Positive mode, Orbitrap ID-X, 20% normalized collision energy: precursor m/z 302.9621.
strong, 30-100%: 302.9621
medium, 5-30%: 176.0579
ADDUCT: [M+H]+
FORMULA: C9H7IN2O2
FRAGMENTS: 176.0579 C9H8N2O2+
SMILES: COC(=O)c1ccc2ncc(I)n2c1
